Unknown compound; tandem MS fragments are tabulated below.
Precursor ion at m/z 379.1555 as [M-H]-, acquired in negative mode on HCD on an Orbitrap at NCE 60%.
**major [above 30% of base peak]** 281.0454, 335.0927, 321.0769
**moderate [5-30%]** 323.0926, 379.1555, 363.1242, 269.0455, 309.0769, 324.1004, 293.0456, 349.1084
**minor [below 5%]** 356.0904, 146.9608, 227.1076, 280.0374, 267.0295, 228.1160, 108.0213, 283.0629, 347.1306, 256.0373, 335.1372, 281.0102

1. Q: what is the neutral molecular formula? C23H24O5
2. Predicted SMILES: c12oc3c(O)cccc3c(=O)c1c(O)c(CC=C(C)C)c(O)c2CC=C(C)C
3. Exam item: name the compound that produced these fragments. 8-Desoxygartanin
4. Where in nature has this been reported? Garcinia mangostana, Garcinia nigrolineata and others
